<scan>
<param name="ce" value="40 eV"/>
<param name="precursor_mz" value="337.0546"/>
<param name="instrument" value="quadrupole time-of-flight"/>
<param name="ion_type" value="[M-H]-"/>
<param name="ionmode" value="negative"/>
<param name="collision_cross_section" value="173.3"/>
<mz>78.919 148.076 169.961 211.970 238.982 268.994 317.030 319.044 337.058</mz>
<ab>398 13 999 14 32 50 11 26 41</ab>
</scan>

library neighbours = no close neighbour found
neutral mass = 338.0630
formula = C15H19BrN2O2
precursor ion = C15H18BrN2O2-
fragments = 268.994 C10H10BrN2O2-, 238.982 C9H8BrN2O-, 169.961 C6H5BrN-, 78.919 Br-
name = N-(4-bromophenyl)-2-(2-cyclopropyl-4-hydroxypyrrolidin-1-yl)acetamide
smiles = O=C(CN1CC(O)CC1C1CC1)Nc1ccc(Br)cc1
